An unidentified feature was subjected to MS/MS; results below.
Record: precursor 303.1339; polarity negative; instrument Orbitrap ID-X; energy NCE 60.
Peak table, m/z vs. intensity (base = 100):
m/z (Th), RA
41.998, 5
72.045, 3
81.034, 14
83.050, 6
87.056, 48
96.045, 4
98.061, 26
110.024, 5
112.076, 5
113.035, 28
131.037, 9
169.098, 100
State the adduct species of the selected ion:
[M-H]-
Neutral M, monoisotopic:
304.1423
Precursor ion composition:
C16H19N2O4-
Identify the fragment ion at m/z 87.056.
C3H7N2O-
Which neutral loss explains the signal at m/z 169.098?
C8H6O2
What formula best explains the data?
C16H20N2O4
Detected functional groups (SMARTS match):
carboxylic acid; amide; lactam; benzene ring
Which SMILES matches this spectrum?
C1CCCN(CC(=O)N(C)Cc2ccc(C(=O)O)cc2)C1=O
